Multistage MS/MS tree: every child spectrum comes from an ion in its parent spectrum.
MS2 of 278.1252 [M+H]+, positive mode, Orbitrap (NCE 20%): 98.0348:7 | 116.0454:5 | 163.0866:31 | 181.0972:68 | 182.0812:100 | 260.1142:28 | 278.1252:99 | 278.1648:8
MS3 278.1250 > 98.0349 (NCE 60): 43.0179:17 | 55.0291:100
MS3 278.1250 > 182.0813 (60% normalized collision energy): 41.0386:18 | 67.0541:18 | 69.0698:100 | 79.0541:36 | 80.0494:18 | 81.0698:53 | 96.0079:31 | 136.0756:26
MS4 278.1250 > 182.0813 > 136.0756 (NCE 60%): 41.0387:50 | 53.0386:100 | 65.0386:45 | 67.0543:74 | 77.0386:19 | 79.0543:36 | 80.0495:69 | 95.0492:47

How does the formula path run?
C12H16N5O3+ -(C9H12N2O2)-> C3H4N3O+
{"formula": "C12H15N5O3", "smiles": "O=C(NCc1nc(=O)[nH][nH]1)c1coc(C2CCCC2)n1"}
